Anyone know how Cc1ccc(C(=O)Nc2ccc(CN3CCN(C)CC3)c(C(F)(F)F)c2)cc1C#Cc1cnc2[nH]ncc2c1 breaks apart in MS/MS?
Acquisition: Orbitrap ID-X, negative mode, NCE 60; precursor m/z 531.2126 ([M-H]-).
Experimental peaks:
- >30%: 231.079
- 5-30%: 160.019 180.026 200.032 234.066 263.069 431.111 432.119
- <5%: 41.998 [CNO-] 68.995 [CF3-] 199.024 230.071 [C15H8N3-] 232.087
